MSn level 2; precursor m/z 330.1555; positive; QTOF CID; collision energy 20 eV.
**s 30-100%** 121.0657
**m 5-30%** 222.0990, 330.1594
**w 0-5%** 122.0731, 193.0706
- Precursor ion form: [M+H]+
- Monoisotopic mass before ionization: 329.1488
- Formulas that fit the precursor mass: C16H19N5O3 (-1.7 ppm), C14H24N3O4P (-6.7 ppm), C17H17F2N5 (+9.2 ppm); 41 CHNOPSFCl formulas within 10 ppm
- Provide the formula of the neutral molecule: C16H19N5O3
- Key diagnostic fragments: 121.0657 = methoxybenzyl
- What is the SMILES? COc1ccc(CN2CC(C(=O)Nc3nncn3C)CC2=O)cc1
